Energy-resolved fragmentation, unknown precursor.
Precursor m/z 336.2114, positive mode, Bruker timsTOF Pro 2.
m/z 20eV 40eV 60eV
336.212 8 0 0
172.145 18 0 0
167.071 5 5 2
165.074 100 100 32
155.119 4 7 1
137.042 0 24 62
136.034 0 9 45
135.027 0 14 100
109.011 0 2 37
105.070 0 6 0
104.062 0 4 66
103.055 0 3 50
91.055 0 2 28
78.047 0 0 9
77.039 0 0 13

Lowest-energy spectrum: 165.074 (C10H13S+) on top. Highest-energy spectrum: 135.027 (C8H7S+) on top.
Precursor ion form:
[M+H]+
Assigned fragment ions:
172.145 C8H18N3O+, 165.074 C10H13S+, 137.042 C8H9S+, 136.034 C8H8S+, 135.027 C8H7S+, 109.011 C6H5S+, 104.062 C8H8+, 103.055 C8H7+
MolecularFormula:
C18H29N3OS
Annotation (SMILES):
CCSc1ccc(C(C)NC(=O)N2CCC(CN(C)C)C2)cc1
